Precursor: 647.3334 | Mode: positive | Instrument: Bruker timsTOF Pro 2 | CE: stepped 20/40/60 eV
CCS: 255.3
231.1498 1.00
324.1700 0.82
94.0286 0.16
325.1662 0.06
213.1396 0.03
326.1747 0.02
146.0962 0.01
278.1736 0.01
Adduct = [2M+H]+
Neutral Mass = 323.1634
Formula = C19H21N3O2
Fragments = 324.1700 C19H22N3O2+, 231.1498 C14H19N2O+, 94.0286 C5H4NO+
Smiles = O=C1CCCN1CCC1CN(C(=O)c2cc[nH]c2)c2ccccc21
